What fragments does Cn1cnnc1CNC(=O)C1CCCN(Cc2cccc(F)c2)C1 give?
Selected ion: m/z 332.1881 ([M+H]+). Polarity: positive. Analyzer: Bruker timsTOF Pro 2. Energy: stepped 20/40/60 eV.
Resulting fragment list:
strong (>30%): 332.1900 220.1141 192.1192 109.0459
medium (5-30%): 113.0832
weak (<5%): 152.0880 84.0570 83.0304
Ion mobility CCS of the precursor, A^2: 171.7
